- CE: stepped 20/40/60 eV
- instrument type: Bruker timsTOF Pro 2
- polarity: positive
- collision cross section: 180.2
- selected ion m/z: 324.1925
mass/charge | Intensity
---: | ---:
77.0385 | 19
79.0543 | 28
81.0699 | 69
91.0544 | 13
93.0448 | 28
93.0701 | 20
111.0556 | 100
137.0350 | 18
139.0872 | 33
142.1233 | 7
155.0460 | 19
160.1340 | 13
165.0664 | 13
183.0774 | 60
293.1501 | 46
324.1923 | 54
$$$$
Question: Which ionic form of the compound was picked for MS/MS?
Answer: [M+H]+
Question: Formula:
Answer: C16H25N3O4
Question: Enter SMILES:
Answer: CCOc1ncccc1NC(=O)N(C)C1(CCO)CCOCC1
Question: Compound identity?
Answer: 3-(2-ethoxypyridin-3-yl)-1-[4-(2-hydroxyethyl)oxan-4-yl]-1-methylurea
